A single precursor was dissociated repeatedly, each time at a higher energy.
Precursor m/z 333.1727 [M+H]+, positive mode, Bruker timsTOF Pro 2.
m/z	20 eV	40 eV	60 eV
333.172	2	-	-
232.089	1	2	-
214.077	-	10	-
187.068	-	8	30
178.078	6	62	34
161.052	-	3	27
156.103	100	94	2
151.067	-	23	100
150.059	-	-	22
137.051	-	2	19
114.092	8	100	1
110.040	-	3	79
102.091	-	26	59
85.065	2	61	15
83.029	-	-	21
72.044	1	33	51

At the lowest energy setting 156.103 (C8H14NO2+) is the base peak; at the highest, 151.067 (C8H8FN2+) is.
1. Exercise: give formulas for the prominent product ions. 214.077 C12H9FN3+; 178.078 C9H9FN3+; 161.052 C9H6FN2+; 156.103 C8H14NO2+; 151.067 C8H8FN2+; 150.059 C8H7FN2+; 114.092 C6H12NO+; 110.040 C6H5FN+
2. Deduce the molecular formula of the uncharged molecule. C17H21FN4O2
3. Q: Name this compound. N-(2-{[5-fluoro-2-(1H-pyrazol-1-yl)phenyl]carbamoyl}ethyl)-2,2-dimethylpropanamide
4. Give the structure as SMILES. C(C)(C)(C)C(=O)NCCC(=O)Nc1cc(F)ccc1-n1cccn1
